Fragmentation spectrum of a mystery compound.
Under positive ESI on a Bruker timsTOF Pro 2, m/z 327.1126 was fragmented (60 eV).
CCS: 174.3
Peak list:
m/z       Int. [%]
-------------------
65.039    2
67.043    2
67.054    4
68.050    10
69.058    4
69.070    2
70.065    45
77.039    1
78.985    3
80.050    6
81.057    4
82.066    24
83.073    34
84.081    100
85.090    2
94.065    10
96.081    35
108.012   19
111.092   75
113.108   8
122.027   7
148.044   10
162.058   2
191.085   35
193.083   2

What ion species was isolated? [M+H]+. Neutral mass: 326.1049. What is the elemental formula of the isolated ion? C13H19N4O4S+. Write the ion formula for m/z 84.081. C5H10N+. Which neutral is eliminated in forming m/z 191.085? C6H4N2O2. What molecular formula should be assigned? C13H18N4O4S. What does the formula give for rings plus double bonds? 7. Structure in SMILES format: CS(=O)(=O)NC1CCCN(Cc2nc(-c3ccco3)no2)C1.
